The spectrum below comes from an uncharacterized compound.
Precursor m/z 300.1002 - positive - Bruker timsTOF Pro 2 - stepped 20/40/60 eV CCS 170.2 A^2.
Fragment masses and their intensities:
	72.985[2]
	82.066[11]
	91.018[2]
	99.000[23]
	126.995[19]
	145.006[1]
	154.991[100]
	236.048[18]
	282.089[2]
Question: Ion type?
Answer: [M+H]+
Question: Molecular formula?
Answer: C14H18ClNO4
Question: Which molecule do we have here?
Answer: 4-chloro-N-[(3-ethoxy-1-hydroxycyclobutyl)methyl]-3-hydroxybenzamide
Question: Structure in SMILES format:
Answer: c1cc(C(=O)NCC2(O)CC(OCC)C2)cc(O)c1Cl
